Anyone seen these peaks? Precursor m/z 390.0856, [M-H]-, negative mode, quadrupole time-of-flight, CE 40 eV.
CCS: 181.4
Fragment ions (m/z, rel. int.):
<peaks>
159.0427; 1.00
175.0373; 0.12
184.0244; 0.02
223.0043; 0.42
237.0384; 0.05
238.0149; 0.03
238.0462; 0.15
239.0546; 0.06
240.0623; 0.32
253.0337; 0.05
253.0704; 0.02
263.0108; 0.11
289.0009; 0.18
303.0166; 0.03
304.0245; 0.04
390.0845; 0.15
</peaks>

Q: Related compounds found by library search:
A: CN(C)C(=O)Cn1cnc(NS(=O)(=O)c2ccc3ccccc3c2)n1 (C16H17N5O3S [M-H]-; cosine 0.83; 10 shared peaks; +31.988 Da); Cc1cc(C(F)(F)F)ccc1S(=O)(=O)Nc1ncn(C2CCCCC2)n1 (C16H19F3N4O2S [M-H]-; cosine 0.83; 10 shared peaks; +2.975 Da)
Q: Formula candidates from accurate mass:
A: C14H16F3N5O3S (+0.7 ppm), C19H13F4N3O2 (-3.9 ppm), C14H19FN3O7P (-4.1 ppm), C10H20F2N5O5PS (+9.7 ppm), C13H17F4NO8 (+9.8 ppm); 161 CHNOPSFCl formulas within 10 ppm
Q: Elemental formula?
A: C14H16F3N5O3S
Q: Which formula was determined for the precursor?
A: C14H15F3N5O3S-
Q: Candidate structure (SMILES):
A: Cc1cc(C(F)(F)F)ccc1S(=O)(=O)Nc1ncn(CC(=O)N(C)C)n1
